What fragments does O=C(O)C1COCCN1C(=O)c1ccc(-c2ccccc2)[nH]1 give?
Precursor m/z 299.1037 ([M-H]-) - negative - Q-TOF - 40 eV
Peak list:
High:
142.066 [C10H8N-]
Mid:
130.051 [C5H8NO3-] 186.057
Low:
115.055 141.058 [C10H7N-] 211.088 [C13H11N2O-]
CCS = 170.7
